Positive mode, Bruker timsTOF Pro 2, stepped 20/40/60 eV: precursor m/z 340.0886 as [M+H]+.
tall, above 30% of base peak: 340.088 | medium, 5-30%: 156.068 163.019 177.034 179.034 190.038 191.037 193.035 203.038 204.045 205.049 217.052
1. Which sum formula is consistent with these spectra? C15H18ClN3O2S
2. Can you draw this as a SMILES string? CS(=O)(=O)NC1CCCN(c2ccnc3cc(Cl)ccc23)C1
